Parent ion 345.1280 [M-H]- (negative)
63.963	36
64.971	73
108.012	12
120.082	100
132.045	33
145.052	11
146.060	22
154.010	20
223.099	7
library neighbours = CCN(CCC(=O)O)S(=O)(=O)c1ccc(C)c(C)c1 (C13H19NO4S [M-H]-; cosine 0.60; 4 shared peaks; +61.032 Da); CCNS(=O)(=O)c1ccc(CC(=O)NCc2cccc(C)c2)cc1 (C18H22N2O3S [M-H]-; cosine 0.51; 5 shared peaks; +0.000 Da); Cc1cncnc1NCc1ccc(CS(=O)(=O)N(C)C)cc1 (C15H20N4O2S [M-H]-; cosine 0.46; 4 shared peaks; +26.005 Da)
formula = C18H22N2O3S
fragments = 146.060 C9H8NO-, 132.045 C8H6NO-, 120.082 C8H10N-, 64.971 HO2S-, 63.963 O2S-
groups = amide, sulfonamide, benzene ring
smiles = CCNS(=O)(=O)c1ccc(CC(=O)N(C)c2ccc(C)cc2)cc1
name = 2-[4-(ethylsulfamoyl)phenyl]-N-methyl-N-(4-methylphenyl)acetamide
instrument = Bruker timsTOF Pro 2
collision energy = 60 eV
ccs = 180.3
